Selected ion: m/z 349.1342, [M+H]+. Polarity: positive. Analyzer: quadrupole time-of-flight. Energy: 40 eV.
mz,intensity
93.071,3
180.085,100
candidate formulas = C16H20N4O3S (+3.8 ppm), C9H20F3N6O3P (-5.0 ppm), C9H23ClFN6O3P (+7.9 ppm), C8H19F3N8O2S (-9.9 ppm); 85 CHNOPSFCl formulas within 10 ppm
formula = C16H20N4O3S
precursor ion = C16H21N4O3S+
smiles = CC(NC(=O)c1c(C(=O)O)cnn1C)c1nc2c(s1)CCCCC2
